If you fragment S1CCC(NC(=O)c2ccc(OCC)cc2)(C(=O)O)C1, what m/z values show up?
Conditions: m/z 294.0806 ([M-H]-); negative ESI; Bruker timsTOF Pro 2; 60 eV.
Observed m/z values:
(92.0262,41)
(105.0329,4)
(106.0422,66)
(118.0307,6)
(121.0669,10)
(134.0378,58)
(146.0596,10)
(160.0400,48)
(163.0769,4)
(164.0712,4)
(174.0554,100)
(175.0641,5)
